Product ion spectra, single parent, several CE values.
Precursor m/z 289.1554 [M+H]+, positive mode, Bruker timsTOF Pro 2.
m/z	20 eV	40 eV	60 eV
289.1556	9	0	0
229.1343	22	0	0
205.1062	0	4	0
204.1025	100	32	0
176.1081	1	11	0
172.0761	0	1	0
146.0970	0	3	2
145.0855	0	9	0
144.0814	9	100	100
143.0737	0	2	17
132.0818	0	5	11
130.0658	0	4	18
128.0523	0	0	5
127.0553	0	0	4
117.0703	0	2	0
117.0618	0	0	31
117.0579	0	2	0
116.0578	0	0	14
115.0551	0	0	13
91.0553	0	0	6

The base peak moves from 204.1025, C12H14NO2+, at the lowest energy to 144.0814, C10H10N+, at the highest.
{"fragments": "229.1343 C14H17N2O+; 204.1025 C12H14NO2+; 176.1081 C11H14NO+; 144.0814 C10H10N+; 143.0737 C10H9N+; 132.0818 C9H10N+; 130.0658 C9H8N+; 115.0551 C9H7+", "formula": "C16H20N2O3", "smiles": "COC(=O)C1CCN(CC(=O)NC2CC2)c2ccccc21"}
